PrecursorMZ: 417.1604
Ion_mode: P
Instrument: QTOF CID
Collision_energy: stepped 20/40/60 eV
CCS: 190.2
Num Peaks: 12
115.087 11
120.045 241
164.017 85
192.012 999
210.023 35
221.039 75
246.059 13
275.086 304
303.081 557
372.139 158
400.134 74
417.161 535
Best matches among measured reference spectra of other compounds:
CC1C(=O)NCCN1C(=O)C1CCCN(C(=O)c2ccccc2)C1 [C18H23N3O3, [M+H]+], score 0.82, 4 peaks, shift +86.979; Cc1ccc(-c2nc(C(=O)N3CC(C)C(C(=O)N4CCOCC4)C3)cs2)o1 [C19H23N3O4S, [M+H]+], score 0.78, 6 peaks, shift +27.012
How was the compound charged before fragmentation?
[M+H]+
Possible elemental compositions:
C20H24N4O4S (+3.1 ppm), C13H27ClFN6O4P (+6.6 ppm), C18H29F4O2PS (-7.4 ppm); 169 CHNOPSFCl formulas within 10 ppm
Candidate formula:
C20H24N4O4S
Ring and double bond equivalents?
11
Please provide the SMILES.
Cc1ccc(-c2nc(C(=O)N3CCC(C(=O)N4CCCC4C(N)=O)CC3)cs2)o1
